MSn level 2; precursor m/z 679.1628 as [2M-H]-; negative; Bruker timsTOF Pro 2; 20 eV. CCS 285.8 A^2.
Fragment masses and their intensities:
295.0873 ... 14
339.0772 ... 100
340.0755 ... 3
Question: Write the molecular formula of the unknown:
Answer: C13H16N4O5S
Question: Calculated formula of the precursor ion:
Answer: C26H31N8O10S2-
Question: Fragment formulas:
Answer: 339.0772 C13H15N4O5S-; 295.0873 C12H15N4O3S-
Question: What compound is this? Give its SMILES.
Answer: CCn1cc(CNS(=O)(=O)c2ccc(OC)c(C(=O)O)c2)nn1
